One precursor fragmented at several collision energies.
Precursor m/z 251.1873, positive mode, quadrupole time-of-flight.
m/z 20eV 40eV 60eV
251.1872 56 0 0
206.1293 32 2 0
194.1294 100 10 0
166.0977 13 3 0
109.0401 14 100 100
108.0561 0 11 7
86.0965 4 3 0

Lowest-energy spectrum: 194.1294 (C10H16N3O+) on top. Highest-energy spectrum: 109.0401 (C5H5N2O+) on top.
adduct: [M+H]+
fragments: 206.1293 C11H16N3O+, 194.1294 C10H16N3O+, 166.0977 C8H12N3O+, 109.0401 C5H5N2O+, 108.0561 C5H6N3+
formula: C13H22N4O
smiles: C1(C)CN(C(=O)c2ccn(C)n2)CC(C)N1CC
